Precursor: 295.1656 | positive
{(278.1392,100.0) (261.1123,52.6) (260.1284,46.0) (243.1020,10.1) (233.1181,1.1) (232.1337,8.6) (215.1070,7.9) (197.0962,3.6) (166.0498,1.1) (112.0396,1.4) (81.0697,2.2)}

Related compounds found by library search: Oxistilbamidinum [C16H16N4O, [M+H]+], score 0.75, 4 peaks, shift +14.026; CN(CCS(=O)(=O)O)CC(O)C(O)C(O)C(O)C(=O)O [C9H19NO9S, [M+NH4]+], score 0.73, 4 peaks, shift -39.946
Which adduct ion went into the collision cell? [M+NH4]+
Identify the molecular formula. C15H19NO4
Main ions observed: 278.1392 C15H20NO4+; 261.1123 C15H17O4+; 260.1284 C15H18NO3+; 243.1020 C15H15O3+; 232.1337 C14H18NO2+
Which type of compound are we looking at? Terpene lactones
Deduced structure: CC(=CC(=O)CC12C(=O)OC3(C)CCC1CC32)C(N)=O
Compound: Pinthunamide
Instrument: Orbitrap ID-X
Which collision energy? NCE 15
